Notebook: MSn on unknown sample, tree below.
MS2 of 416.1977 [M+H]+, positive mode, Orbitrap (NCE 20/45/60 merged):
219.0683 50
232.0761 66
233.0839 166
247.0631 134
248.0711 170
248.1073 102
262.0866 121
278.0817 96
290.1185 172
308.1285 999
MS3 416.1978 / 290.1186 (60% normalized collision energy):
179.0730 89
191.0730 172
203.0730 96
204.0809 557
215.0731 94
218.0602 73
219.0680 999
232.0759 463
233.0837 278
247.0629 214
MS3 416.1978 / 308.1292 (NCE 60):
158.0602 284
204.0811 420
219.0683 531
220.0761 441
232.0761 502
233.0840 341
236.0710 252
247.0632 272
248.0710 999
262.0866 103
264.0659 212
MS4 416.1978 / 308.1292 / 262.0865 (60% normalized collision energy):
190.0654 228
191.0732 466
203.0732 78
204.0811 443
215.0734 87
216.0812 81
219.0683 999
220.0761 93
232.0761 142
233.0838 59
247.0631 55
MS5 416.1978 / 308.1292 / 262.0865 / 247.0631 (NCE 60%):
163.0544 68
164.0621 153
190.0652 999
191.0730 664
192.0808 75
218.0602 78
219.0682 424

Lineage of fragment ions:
C25H26N3O3+, minus C6H10N2O gives C19H16NO2+
C25H26N3O3+, minus C6H8N2 gives C19H18NO3+, minus C2H6O gives C17H12NO2+, minus CH3 gives C16H9NO2+
{"formula": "C25H25N3O3", "smiles": "CCOc1cc(C(Nc2cc(C)ccn2)c2ccc3cccnc3c2O)ccc1OC"}
